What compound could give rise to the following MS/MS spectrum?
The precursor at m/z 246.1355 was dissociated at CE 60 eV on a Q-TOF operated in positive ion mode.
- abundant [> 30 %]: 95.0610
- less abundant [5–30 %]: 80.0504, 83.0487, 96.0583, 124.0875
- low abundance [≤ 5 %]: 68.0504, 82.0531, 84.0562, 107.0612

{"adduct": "[M+H]+", "formula": "C12H15N5O", "groups": "amide, pyrazole", "smiles": "Cn1ccc(CC(=O)Nc2cc(C3CC3)n[nH]2)n1"}
